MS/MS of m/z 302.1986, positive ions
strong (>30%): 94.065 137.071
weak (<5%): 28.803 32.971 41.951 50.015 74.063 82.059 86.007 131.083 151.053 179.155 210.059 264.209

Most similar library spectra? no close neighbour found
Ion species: [M+H]+
What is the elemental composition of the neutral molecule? C16H23N5O
What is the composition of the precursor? C16H24N5O+
Fragment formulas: 137.071 C7H9N2O+; 94.065 C6H8N+; 50.015 C4H2+
Fragment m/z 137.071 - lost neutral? C9H15N3
Structural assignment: Cc1nn(C)c(C)c1C(=O)N1CCCCC1c1ccnn1C
Which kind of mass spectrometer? Bruker timsTOF Pro 2
Collision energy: 40 eV
Collision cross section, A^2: 251.6
